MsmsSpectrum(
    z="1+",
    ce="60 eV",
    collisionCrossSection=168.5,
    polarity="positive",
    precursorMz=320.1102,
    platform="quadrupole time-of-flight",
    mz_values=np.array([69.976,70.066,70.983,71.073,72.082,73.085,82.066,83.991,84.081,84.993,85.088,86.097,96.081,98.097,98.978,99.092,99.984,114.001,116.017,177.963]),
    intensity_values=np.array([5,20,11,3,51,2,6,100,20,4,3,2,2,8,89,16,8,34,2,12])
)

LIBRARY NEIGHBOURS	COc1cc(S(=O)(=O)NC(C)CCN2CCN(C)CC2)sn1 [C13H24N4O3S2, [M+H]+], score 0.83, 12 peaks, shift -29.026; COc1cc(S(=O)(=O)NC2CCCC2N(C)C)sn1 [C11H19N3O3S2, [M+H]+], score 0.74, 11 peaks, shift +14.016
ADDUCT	[M+H]+
FORMULA	C12H21N3O3S2
GROUPS	methoxy; tertiary amine; sulfonamide
SMILES	CCC1CN(C)CCCN1S(=O)(=O)c1cc(OC)ns1
